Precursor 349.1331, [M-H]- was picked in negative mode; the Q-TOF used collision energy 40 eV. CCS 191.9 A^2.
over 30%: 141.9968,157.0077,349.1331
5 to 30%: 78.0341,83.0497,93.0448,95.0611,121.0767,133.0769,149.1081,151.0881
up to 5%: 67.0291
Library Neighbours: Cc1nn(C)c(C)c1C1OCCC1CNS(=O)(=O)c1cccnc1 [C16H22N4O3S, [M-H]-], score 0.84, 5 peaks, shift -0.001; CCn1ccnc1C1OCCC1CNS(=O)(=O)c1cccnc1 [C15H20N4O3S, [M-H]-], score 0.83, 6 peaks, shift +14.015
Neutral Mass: 350.1413
Candidate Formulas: C12H26F3N2O2PS (-0.3 ppm), C16H22N4O3S (-2.5 ppm), C16H19F5N2O (-3.9 ppm), C15H22F3N2O2P (+9.4 ppm), C12H22N4O8 (-9.7 ppm); 73 CHNOPSFCl formulas within 10 ppm
Formula: C16H22N4O3S
Fragments: 157.0077 C5H5N2O2S-, 151.0881 C8H11N2O-, 149.1081 C9H13N2-, 141.9968 C5H4NO2S-, 121.0767 C7H9N2-, 95.0611 C5H7N2-, 93.0448 C5H5N2-, 78.0341 C5H4N-
Groups: sulfonamide, pyridine, pyrazole
Smiles: CCn1nccc1C1OCCCC1CNS(=O)(=O)c1cccnc1
